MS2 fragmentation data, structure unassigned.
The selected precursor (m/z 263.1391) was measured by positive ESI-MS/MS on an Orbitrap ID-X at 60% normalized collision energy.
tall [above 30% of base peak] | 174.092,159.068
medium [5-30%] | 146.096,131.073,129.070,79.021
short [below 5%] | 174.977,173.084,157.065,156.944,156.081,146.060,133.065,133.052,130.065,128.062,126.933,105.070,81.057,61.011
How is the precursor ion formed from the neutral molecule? [M+H]+
Neutral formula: C14H18N2O3
Tentative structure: COCC(=O)NCCc1c(C)[nH]c2ccc(O)cc12
Compound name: SPR inhibitor 3
